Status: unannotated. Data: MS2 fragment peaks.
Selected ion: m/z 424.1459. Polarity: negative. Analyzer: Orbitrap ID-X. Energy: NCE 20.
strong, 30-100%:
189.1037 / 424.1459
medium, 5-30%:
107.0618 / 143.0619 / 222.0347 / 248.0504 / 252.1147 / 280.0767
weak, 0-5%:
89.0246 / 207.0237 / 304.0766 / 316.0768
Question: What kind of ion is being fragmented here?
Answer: [M-H]-
Question: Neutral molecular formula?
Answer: C21H23N5O3S
Question: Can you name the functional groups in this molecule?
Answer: amide, sulfonamide, benzene ring, pyridine, piperidine, pyrazole
Question: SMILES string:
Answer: Cc1ccc(NC(=O)C2CCCN(S(=O)(=O)c3cnn(-c4ccccc4)c3)C2)nc1
